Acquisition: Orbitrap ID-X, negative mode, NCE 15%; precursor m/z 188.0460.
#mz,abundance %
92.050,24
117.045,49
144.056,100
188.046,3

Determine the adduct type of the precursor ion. [M-H]-
How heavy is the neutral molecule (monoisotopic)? 189.0538
Which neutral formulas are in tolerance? C6H11ClF3N (+0.3 ppm), C9H7N3O2 (-2.9 ppm)
State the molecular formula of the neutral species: C9H7N3O2
Suggested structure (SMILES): O=C(O)c1cnn(-c2ccccc2)n1
